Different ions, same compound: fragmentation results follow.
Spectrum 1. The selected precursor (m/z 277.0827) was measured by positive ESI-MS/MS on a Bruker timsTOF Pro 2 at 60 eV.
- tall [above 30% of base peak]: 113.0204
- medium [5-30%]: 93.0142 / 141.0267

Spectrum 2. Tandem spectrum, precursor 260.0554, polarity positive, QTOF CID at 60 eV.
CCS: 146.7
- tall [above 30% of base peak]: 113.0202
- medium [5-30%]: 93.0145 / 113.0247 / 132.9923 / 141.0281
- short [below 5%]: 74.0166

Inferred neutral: 276.0754 from 277.0827 as [M+H]+; 276.0747 from 260.0554 as [M+H-NH3]+
FORMULA: C11H14F2N2O2S
FRAGMENTS: from the [M+H]+ precursor, 113.0204 C6H3F2+
NAME: 1-(3,4-difluorobenzenesulfonyl)piperidin-3-amine
SMILES: c1cc(S(=O)(=O)N2CCCC(N)C2)cc(F)c1F
